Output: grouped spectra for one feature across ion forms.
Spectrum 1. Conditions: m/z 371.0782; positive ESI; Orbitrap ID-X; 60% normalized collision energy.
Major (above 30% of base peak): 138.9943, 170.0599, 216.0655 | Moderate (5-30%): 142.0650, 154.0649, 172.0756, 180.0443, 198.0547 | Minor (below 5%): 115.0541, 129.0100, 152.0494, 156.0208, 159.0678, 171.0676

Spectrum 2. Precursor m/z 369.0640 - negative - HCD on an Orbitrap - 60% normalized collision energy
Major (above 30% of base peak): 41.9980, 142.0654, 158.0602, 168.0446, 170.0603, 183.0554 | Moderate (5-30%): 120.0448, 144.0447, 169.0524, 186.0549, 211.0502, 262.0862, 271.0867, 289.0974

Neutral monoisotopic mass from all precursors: 370.0709 from 371.0782 as [M+H]+; 370.0713 from 369.0640 as [M-H]-.
Q: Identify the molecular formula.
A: C19H15ClN2O4
Q: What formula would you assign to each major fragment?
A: from the [M+H]+ precursor, 216.0655 C12H10NO3+, 198.0547 C12H8NO2+, 172.0756 C11H10NO+, 170.0599 C11H8NO+, 138.9943 C7H4ClO+
Q: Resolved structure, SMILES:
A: O=C(NC(Cc1cc(=O)[nH]c2ccccc12)C(=O)O)c1ccccc1Cl
